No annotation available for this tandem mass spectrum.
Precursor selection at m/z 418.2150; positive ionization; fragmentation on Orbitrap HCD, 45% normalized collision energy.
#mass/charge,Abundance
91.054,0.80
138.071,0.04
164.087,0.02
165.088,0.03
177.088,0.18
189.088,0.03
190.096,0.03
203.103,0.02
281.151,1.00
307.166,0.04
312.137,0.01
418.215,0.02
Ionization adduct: [M+H]+. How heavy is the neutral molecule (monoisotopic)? 417.2077. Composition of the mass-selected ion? C23H25FN7+. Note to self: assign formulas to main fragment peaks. 307.166 C17H19N6+; 281.151 C15H17N6+; 189.088 C8H9N6+; 177.088 C7H9N6+; 138.071 C8H9FN+; 91.054 C7H7+. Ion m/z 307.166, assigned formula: C17H19N6+. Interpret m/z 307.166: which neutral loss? C6H6FN. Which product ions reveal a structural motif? 91.054 = benzyl/tropylium. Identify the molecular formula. C23H24FN7. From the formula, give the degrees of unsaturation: 15. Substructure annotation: aniline nitrogen; benzene ring; piperazine; pyrazole; pyrimidine; aryl fluoride. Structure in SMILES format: C(Nc1nc(N2CCN(c3ccc(F)cc3)CC2)nc2c1cnn2C)c1ccccc1.
